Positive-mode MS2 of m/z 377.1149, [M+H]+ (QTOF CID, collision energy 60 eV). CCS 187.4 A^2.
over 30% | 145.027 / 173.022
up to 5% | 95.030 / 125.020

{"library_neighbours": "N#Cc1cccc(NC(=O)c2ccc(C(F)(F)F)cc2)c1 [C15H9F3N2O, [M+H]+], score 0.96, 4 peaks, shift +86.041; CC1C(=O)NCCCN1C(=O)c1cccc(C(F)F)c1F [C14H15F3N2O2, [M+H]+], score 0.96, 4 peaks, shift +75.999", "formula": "C16H19F3N2O3S", "precursor_ion": "C16H20F3N2O3S+", "fragments": "173.022 C8H4F3O+, 145.027 C7H4F3+", "smiles": "O=C(c1cccc(C(F)F)c1F)N1CC(S(=O)(=O)NC2CCCC2)C1"}
